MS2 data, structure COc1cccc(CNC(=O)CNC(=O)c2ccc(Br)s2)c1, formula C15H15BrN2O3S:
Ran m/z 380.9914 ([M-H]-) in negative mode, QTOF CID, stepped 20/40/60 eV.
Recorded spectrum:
* 219.078	100
* 160.907	13
* 78.920	12
* 380.993	4
* 80.981	4
* 191.082	2
Collision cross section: 177.9
